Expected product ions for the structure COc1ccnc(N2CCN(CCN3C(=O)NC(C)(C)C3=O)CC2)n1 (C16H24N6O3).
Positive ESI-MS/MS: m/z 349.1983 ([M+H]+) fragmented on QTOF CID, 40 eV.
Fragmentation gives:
strong (>30%): 152.0825 [C7H10N3O+]
medium (5-30%): 95.0605 [C5H7N2+] 127.0870 [C6H11N2O+] 155.0820 [C7H11N2O2+] 178.0981 [C9H12N3O+] 198.1243 [C9H16N3O2+]
weak (<5%): 109.0398 [C5H5N2O+] 112.0764 [C6H10NO+] 124.0873 [C6H10N3+] 180.1122 [C9H14N3O+]
Collision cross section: 187.3
